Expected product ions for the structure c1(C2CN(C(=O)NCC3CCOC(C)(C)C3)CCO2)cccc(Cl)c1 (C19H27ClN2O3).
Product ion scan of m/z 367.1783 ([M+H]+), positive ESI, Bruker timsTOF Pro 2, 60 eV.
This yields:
mz,intensity,formula
91.0544,305,C7H7+
103.0548,434,C8H7+
118.0656,419,C8H8N+
119.0734,751,C8H9N+
125.0158,999,C7H6Cl+
128.0628,418,C10H8+
130.0660,992,C9H8N+
137.0154,372,C8H6Cl+
144.0813,331,C10H10N+
153.0368,634,C8H8ClN+
154.0425,428,C8H9ClN+
162.0114,638,C9H5ClN+
CCS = 188.6
